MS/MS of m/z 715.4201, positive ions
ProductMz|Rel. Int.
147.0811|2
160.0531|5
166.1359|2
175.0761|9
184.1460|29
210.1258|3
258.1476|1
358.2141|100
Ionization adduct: [2M+H]+
Chemical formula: C20H27N3O3
Product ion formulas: 358.2141 C20H28N3O3+; 184.1460 C9H18N3O+; 175.0761 C11H11O2+
Inferred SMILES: COc1ccccc1C1CC1C(=O)N1CCC(N2CCCNC2=O)CC1
Instrument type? Bruker timsTOF Pro 2
CE: stepped 20/40/60 eV
Collision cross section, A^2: 262.0
